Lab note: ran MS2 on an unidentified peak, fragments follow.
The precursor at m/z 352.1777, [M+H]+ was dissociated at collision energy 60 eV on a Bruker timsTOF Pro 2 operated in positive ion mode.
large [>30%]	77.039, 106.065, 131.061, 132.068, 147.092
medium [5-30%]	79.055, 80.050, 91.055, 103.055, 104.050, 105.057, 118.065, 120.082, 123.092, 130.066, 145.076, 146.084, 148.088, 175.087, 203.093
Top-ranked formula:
C19H21N5O2
Structure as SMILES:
Cc1nn(C)c(C)c1-c1cc(C(=O)NC2COc3ccccc3C2)[nH]n1
